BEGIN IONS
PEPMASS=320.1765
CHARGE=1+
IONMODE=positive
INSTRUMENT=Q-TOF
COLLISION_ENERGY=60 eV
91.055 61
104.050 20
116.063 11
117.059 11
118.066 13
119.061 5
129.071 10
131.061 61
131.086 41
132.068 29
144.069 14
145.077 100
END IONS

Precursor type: [M+H]+. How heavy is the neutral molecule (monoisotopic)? 319.1685. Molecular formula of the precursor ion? C20H22N3O+. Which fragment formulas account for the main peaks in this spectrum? 145.077 C9H9N2+; 131.061 C8H7N2+; 91.055 C7H7+. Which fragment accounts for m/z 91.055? C7H7+. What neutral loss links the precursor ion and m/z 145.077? C11H13NO. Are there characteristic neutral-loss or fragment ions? 91.055 = benzyl/tropylium. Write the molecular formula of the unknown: C20H21N3O. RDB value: 12. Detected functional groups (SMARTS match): amide; benzene ring; pyridine. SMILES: O=C(NCCc1c[nH]c2ncccc12)C1CCCc2ccccc21.
